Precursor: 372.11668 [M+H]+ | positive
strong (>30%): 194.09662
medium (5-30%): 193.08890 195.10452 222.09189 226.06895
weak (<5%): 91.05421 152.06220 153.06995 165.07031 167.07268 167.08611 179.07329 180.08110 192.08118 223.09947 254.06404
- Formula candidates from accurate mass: C22H17N3OS (+0.5 ppm), C14H13N9O4 (+1.0 ppm), C10H18FN5O9 (+1.5 ppm), C21H19ClFNO2 (+1.5 ppm), C24H18ClNO (+4.6 ppm); 59 CHNOPSFCl formulas within 5 ppm
- Which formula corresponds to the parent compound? C22H17N3OS
- Functional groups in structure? benzene ring, imidazole, thiazole
- Identity: ITX3
- Assigned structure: Cc1cc(C=c2sc3nc4ccccc4n3c2=O)c(C)n1-c1ccccc1
- Which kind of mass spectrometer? Orbitrap ID-X
- CE: NCE 60
